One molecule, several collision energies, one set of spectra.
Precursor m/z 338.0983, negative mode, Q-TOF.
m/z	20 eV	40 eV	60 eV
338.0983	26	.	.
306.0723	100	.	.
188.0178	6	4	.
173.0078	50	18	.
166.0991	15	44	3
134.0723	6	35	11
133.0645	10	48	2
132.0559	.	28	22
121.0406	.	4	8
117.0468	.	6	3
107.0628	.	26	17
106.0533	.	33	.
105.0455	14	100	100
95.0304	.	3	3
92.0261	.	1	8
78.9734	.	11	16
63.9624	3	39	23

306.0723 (C14H13FN3O2S-) is most intense at low collision energy but is overtaken by 105.0455 (C6H5N2-) at high collision energy.
{"adduct": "[M-H]-", "formula": "C15H18FN3O3S", "smiles": "COC1CC(c2ncc[nH]2)N(S(=O)(=O)Cc2ccc(F)cc2)C1"}
